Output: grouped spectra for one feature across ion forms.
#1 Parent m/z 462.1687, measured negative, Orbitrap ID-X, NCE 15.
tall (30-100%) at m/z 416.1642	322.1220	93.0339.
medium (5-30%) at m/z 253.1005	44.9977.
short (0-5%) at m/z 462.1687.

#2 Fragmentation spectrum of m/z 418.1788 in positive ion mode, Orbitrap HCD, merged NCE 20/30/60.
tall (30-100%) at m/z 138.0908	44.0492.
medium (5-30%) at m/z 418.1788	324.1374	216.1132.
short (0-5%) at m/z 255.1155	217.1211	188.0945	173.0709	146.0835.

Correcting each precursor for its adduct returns 417.1705 from 462.1687 as [M+HCOO]-; 417.1715 from 418.1788 as [M+H]+.
{"formula": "C21H27N3O4S", "fragments": "from the [M+H]+ precursor, 324.1374 C15H22N3O3S+, 216.1132 C12H14N3O+, 138.0908 C8H12NO+, 44.0492 C2H6N+", "smiles": "CCCS(=O)(=O)N1CCc2ccc(NC(=O)NCCOc3ccccc3)cc2C1"}
